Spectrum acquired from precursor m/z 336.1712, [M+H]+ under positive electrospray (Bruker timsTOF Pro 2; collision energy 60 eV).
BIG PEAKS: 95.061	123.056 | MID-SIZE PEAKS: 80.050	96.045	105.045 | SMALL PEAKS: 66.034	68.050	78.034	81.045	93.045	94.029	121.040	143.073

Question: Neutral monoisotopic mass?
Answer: 335.1634
Question: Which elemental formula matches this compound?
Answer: C20H21N3O2
Question: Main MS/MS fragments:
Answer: 143.073 C10H9N+, 123.056 C6H7N2O+, 121.040 C6H5N2O+, 105.045 C6H5N2+, 96.045 C5H6NO+, 95.061 C5H7N2+, 80.050 C5H6N+, 68.050 C4H6N+
Question: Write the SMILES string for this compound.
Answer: CCCN(C(=O)Cn1nc(C)ccc1=O)c1cccc2ccccc12
